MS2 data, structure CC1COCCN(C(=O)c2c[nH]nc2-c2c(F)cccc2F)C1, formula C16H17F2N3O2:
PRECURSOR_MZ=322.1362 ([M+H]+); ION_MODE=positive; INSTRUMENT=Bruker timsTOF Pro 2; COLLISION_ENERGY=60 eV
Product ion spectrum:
152.032:100 207.038:92[C10H5F2N2O+] 180.026:91 151.036:69 132.025:19 125.021:15 140.031:14 164.032:7[C9H4F2N+] 101.020:7 131.030:7 116.108:3[C6H14NO+] 160.021:3 120.024:3 165.015:2 148.031:2 114.028:2
CCS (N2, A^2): 166.9
